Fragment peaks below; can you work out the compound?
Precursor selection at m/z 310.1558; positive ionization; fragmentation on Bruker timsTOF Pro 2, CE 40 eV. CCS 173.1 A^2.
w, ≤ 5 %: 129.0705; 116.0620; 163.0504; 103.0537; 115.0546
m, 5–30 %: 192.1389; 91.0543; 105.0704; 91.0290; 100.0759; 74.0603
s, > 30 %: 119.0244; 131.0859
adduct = [M+H]+
formula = C18H19N3O2
smiles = N#Cc1cc(C(=O)N2CCOC(CCc3ccccc3)C2)c[nH]1
name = 4-[2-(2-phenylethyl)morpholine-4-carbonyl]-1H-pyrrole-2-carbonitrile
